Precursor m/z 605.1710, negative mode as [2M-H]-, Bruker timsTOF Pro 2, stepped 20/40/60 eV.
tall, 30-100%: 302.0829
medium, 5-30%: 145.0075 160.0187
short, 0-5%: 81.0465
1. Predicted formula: C11H17N3O5S
2. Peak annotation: 160.0187 C4H6N3O2S-; 145.0075 C4H5N2O2S-
3. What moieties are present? carboxylic acid; sulfonamide; pyrazole
4. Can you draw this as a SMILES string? Cn1nccc1S(=O)(=O)NC(C(=O)O)C1CCOCC1
